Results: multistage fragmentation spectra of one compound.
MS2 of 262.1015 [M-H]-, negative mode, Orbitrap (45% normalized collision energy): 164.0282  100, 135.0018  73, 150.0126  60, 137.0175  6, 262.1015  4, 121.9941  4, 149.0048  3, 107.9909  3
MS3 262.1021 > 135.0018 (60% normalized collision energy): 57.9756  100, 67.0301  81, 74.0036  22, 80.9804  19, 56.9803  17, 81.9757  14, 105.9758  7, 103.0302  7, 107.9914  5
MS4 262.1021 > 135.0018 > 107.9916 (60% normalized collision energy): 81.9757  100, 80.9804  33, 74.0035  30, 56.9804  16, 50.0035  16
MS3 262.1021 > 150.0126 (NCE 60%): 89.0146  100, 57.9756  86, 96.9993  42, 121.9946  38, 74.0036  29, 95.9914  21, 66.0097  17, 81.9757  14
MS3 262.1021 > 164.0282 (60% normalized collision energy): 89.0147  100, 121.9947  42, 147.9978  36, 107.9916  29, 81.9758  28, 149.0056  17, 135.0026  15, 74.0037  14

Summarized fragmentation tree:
C13H16N3OS- -(C7H13NO)-> C6H3N2S- -(CHN)-> C5H2NS-
C13H16N3OS- -(C7H12O)-> C6H4N3S-
C13H16N3OS- -(C6H10O)-> C7H6N3S-
Q: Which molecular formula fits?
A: C13H17N3OS
Q: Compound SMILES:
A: OC1(CNc2ncnc3sccc23)CCCCC1
